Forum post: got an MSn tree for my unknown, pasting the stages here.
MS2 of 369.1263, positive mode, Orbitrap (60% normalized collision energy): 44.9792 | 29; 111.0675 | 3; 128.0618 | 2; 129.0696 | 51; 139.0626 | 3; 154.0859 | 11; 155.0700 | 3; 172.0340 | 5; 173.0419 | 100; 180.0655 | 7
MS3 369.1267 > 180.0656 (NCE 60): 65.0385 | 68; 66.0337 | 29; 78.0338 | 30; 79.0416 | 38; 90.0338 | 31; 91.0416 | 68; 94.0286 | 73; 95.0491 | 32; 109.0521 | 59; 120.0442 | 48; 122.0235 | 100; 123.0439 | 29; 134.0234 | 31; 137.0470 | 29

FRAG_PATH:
C20H21N2O3S+ -(C11H11NS)-> C9H10NO3+
ADDUCT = [M+H]+
FORMULA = C20H20N2O3S
SMILES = COc1cc(NC(=O)NCc2ccccc2-c2ccsc2)cc(OC)c1
